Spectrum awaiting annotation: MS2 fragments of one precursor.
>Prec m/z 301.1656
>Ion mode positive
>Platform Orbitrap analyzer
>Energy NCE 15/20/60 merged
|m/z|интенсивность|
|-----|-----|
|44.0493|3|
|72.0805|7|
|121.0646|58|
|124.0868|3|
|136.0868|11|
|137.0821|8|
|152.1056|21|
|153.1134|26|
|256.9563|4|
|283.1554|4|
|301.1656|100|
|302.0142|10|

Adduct [M+H]+ -> M = 301.1656 - 1.0073 = 300.1583 Da
Taking C16H20N4O2 from the 15 candidates at 5 ppm (-1.0 ppm error, RDBE 9).
Key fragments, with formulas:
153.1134 C7H13N4+, loss of C9H8O2
152.1056 C7H12N4+, loss of C9H9O2
137.0821 C6H9N4+, loss of C10H12O2
136.0868 C7H10N3+, loss of C9H11NO2
121.0646 C8H9O+, loss of C8H12N4O; methoxybenzyl
Portions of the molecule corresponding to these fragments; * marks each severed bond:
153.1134 *NCc1ccnc(N(C)C)n1
152.1056 *NCc1ccnc(N(C)C)n1
136.0868 *Cc1ccnc(N(C)C)n1
121.0646 *Cc1ccc(OC)cc1
The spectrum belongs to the C16H20N4O2 compound COc1ccc(CC(=O)NCc2ccnc(N(C)C)n2)cc1.
